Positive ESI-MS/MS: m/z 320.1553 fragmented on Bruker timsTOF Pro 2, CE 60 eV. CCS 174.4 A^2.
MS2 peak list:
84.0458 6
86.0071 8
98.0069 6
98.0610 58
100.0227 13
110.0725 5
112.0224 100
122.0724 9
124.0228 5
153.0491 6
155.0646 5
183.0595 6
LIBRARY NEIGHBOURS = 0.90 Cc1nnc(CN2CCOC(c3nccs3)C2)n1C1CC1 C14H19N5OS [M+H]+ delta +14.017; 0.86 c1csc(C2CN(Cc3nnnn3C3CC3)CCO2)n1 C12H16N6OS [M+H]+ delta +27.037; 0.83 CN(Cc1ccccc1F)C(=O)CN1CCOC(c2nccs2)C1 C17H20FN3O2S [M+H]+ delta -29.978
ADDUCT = [M+H]+
FORMULA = C15H21N5OS
FRAGMENTS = 183.0595 C8H11N2OS+, 122.0724 C6H8N3+, 112.0224 C5H6NS+, 100.0227 C4H6NS+, 98.0610 C5H8NO+, 98.0069 C4H4NS+, 86.0071 C3H4NS+, 84.0458 C4H6NO+
GROUPS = tertiary amine; morpholine; thiazole
NAME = 4-[(5-cyclobutyl-4-methyl-4H-1,2,4-triazol-3-yl)methyl]-2-(1,3-thiazol-2-yl)morpholine
SMILES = Cn1c(CN2CCOC(c3nccs3)C2)nnc1C1CCC1
